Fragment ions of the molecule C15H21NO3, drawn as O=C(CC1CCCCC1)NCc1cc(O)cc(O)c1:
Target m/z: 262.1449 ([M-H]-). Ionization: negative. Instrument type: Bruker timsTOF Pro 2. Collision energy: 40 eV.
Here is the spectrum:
81.0225  2 "C4H3NO-";
93.0349  16 "C6H5O-";
94.0296  3;
94.0668  22 "C6H8N-";
95.0505  4 "C6H7O-";
96.0460  100 "C5H6NO-";
109.0290  2 "C6H5O2-";
121.0286  9 "C7H5O2-";
123.0809  6 "C8H11O-";
138.0561  48 "C7H8NO2-";
140.1079  37 "C8H14NO-";
141.0916  7;
194.1547  2 "C12H20NO-";
220.1344  25 "C13H18NO2-";
262.1453  9 "C15H20NO3-"
